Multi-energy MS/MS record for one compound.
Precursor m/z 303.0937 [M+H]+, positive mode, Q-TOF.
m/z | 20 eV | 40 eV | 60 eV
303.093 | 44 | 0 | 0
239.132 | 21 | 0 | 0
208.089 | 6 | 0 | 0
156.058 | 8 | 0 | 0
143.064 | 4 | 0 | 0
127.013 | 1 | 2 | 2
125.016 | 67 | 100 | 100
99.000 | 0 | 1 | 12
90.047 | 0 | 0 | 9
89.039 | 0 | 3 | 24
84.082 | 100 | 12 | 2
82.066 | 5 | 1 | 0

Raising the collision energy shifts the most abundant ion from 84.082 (C5H10N+) to 125.016 (C7H6Cl+).
Fragments	125.016 C7H6Cl+, 89.039 C7H5+, 84.082 C5H10N+
Formula	C13H19ClN2O2S
Smiles	CN(C1CCNCC1)S(=O)(=O)Cc1ccccc1Cl
